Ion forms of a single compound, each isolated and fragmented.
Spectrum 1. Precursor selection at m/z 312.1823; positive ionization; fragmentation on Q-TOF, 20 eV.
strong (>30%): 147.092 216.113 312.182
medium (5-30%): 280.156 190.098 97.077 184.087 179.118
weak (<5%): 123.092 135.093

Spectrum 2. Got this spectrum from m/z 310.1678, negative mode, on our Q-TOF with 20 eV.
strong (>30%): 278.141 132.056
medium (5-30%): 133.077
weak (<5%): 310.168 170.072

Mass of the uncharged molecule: 311.1750 from 312.1823 as [M+H]+, 311.1751 from 310.1678 as [M-H]-.
- Empirical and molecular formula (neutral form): C17H21N5O
- Formula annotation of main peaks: from the [M-H]- precursor, 278.141 C16H16N5-; 133.077 C8H9N2-; 132.056 C7H6N3-
- Deduced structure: COC1CC(c2nc(C)c(C)[nH]2)N(c2ccc(C#N)c(C)n2)C1
